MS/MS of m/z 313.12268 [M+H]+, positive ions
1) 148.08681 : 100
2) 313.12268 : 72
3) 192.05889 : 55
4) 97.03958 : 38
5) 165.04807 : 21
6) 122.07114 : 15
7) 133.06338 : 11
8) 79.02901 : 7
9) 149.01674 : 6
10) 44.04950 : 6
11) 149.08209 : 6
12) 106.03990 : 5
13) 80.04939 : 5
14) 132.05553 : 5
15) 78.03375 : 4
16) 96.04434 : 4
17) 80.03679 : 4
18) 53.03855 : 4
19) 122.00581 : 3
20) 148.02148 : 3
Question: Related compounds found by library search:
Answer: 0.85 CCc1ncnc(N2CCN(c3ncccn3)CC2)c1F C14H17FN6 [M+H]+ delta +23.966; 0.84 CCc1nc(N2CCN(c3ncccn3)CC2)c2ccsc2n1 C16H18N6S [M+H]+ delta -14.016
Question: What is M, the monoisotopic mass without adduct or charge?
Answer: 312.1157
Question: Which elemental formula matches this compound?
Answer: C15H16N6S
Question: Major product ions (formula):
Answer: 192.05889 C9H10N3S+; 149.08209 C7H9N4+; 149.01674 C7H5N2S+; 148.08681 C8H10N3+; 133.06338 C7H7N3+; 122.07114 C6H8N3+; 79.02901 C4H3N2+; 44.04950 C2H6N+
Question: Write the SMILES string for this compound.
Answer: n1cccnc1N1CCN(c2ncnc3c(C)csc23)CC1
Question: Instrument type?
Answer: Orbitrap ID-X, MSn scans merged into one pseudo-MS2
Question: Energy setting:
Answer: NCE 20/40/45/60 merged
